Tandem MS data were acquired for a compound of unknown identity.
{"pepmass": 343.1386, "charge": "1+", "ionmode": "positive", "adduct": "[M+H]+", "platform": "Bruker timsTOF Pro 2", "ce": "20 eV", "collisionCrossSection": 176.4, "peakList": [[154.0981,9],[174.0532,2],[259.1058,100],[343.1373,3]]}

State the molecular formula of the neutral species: C15H17F3N4O2. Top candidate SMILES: CCN(CC(=O)Nc1ccccc1C(F)(F)F)Cc1nc(C)no1.
